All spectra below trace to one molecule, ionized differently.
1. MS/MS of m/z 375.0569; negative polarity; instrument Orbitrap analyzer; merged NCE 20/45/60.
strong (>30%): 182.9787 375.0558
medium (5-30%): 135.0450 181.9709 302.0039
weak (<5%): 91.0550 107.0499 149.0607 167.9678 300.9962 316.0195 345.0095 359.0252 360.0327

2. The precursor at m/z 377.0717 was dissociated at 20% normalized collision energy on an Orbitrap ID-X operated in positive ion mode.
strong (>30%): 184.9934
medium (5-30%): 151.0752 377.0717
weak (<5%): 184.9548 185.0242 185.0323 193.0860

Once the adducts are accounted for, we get 376.0642 from 375.0569 as [M-H]-; 376.0644 from 377.0717 as [M+H]+.
{"formula": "C18H17ClN2O3S", "fragments": "from the [M-H]- precursor, 316.0195 C16H11ClNO2S-; 182.9787 C7H4ClN2S-; 181.9709 C7H3ClN2S-; 135.0450 C8H7O2-; 107.0499 C7H7O-", "class": "Benzene and substituted derivatives / Methoxybenzenes", "smiles": "COc1ccc(CCC(=O)Nc2nc3ccc(Cl)cc3s2)cc1OC"}
